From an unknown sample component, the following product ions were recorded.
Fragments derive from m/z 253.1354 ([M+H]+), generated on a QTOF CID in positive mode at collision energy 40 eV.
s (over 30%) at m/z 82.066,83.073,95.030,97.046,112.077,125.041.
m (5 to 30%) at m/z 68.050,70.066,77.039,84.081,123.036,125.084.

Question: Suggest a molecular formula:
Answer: C13H17FN2O2
Question: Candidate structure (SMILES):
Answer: NCC1CCN(C(=O)COc2ccc(F)cc2)C1
